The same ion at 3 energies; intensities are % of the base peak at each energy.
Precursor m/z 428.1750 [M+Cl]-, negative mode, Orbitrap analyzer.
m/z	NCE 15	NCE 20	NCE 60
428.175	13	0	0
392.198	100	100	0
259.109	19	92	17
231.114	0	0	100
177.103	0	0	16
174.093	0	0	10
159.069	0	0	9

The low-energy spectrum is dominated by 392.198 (C23H26N3O3-), the high-energy spectrum by 231.114 (C13H15N2O2-).
1. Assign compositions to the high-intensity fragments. 392.198 C23H26N3O3-, 259.109 C14H15N2O3-, 231.114 C13H15N2O2-, 177.103 C10H13N2O-, 174.093 C11H12NO-
2. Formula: C23H27N3O3
3. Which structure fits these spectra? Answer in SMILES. CCc1ccccc1N1CC(C(=O)Nc2ccc(CC(=O)N(C)C)cc2)CC1=O
